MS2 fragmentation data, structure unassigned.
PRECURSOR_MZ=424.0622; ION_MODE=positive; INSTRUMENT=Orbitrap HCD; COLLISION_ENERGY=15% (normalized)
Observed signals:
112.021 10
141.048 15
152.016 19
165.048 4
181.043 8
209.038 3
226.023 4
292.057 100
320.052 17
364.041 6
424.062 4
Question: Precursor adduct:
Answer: [M+H]+
Question: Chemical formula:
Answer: C17H17N3O6S2
Question: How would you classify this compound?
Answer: Carboxylic acids and derivatives / Amino acids, peptides, and analogues
Question: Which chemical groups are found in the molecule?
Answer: carboxylic acid; ester; amide; lactam; thioether; pyridine
Question: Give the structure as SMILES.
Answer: CC(=O)OCC1=C(C(=O)O)N2C(=O)C(NC(=O)CSc3ccncc3)C2SC1
Question: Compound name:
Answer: cephapirin
